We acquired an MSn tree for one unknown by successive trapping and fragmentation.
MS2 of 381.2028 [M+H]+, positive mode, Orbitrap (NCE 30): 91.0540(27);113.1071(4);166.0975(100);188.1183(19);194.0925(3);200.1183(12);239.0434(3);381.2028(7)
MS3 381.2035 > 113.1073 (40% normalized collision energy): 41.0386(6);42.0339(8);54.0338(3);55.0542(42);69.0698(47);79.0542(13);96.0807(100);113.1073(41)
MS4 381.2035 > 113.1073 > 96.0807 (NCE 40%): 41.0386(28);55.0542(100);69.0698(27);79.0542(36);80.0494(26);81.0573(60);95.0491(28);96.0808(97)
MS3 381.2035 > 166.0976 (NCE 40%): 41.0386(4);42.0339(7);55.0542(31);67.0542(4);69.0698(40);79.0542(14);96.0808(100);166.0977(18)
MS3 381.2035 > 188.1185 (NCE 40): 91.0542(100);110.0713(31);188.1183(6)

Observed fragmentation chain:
C20H25N6O2+ -(C12H13N3O)-> C8H12N3O+
C20H25N6O2+ -(C9H11N3O2)-> C11H14N3+
Q: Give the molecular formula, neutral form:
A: C20H24N6O2
Q: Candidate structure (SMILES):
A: Cc1cc(NC(=O)Cn2nc3n(c2=O)CCCCC3)n(Cc2ccccc2)n1
